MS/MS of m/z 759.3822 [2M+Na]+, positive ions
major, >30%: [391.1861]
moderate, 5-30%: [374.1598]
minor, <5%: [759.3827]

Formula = C19H24N6O2
Instrument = Bruker timsTOF Pro 2
Collision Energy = stepped 20/40/60 eV
Ccs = 273.5
